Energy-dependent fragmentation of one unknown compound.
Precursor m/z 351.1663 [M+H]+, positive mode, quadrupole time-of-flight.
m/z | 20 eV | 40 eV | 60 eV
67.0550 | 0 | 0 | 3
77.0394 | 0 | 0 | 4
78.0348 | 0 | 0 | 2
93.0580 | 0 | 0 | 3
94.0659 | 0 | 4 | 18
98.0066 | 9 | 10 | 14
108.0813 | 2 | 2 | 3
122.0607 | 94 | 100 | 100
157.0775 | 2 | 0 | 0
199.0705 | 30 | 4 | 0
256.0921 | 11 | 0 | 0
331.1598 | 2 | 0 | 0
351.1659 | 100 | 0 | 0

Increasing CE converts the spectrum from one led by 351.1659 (C17H24FN4OS+) to one led by 122.0607 (C7H8NO+).
1. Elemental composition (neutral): C17H23FN4OS
2. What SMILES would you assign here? O=C(c1ccc(C)n1C)N(C)CC1CC(F)CN1Cc1nccs1
